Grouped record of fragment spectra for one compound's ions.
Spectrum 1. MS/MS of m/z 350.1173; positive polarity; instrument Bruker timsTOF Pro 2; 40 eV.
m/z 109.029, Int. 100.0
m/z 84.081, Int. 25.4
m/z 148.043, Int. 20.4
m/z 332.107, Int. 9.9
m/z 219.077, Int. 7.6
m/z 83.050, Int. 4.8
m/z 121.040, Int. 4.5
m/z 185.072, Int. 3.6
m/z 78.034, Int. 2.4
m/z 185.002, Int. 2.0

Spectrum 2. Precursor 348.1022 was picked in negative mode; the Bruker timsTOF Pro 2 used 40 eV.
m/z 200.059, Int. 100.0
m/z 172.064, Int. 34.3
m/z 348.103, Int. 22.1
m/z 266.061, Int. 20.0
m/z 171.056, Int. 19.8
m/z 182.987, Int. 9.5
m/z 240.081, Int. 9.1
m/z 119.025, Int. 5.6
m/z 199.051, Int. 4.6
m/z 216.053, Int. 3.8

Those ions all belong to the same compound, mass 349.1100 from 350.1173 as [M+H]+, 349.1095 from 348.1022 as [M-H]-.
FORMULA	C16H19N3O4S
FRAGMENTS	from the [M+H]+ precursor, 332.107 C16H18N3O3S+; 148.043 C5H10NO2S+; 109.029 C6H5O2+; 84.081 C5H10N+; 83.050 C5H7O+
SMILES	Cc1ccoc1C(=O)Nc1ccc(S(=O)(=O)N2CCCCC2)cn1
NAME	3-methyl-N-[5-(piperidine-1-sulfonyl)pyridin-2-yl]furan-2-carboxamide
